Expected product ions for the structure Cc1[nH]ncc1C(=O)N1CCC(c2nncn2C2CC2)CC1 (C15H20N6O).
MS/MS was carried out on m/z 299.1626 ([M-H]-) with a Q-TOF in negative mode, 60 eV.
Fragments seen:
s [30-100%]	151.099; 217.109
m [5-30%]	81.046; 106.041; 107.051; 108.033; 109.041; 122.072; 149.084
w [0-5%]	80.037; 94.040; 120.057
